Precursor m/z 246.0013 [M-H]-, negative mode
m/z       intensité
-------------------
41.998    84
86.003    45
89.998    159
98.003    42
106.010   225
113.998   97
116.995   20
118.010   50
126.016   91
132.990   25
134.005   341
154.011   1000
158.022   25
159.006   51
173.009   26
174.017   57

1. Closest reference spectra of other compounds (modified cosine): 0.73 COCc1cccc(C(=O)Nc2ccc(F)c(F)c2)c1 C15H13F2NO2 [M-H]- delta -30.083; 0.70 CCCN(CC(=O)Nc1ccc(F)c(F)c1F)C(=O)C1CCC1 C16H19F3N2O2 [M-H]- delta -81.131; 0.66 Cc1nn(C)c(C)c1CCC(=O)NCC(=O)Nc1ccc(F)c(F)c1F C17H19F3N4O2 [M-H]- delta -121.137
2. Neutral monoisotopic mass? 247.0092
3. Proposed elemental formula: C9H4F3NO4
4. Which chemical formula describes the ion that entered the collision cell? C9H3F3NO4-
5. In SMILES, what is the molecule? O=C(O)c1cc2c(C(F)(F)F)cc(=O)[nH]c2o1
6. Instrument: Orbitrap ID-X
7. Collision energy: NCE 60%
